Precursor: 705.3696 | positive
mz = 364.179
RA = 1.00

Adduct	[2M+Na]+
Neutral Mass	341.1903
Formula	C20H24FN3O
Fragments	364.179 C20H24FN3NaO+
Instrument	Bruker timsTOF Pro 2
Collision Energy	40 eV
Ccs	273.8
